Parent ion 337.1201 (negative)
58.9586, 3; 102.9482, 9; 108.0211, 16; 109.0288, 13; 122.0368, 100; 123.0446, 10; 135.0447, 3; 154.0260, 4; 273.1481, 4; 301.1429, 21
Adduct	[M+Cl]-
Candidate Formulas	C12H23N4O3P (-0.3 ppm), C16H24F2OS (-3.0 ppm), C18H22O4 (-3.7 ppm), C9H24FN4O4P (-4.0 ppm); 13 CHNOPSFCl formulas within 5 ppm
Formula	C18H22O4
Fragments	301.1429 C18H21O4-; 122.0368 C7H6O2-; 108.0211 C6H4O2-
Neutral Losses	ClH (hydrogen chloride) to 301.1429
Class	Lignans, neolignans and related compounds / Dibenzylbutane lignans
Np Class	Shikimates and Phenylpropanoids / Lignans
Smiles	CC(Cc1ccc(O)c(O)c1)C(C)Cc1ccc(O)c(O)c1
Name	Masoprocol
Main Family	Zygophyllaceae
Instrument	Orbitrap ID-X
Collision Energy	NCE 60%
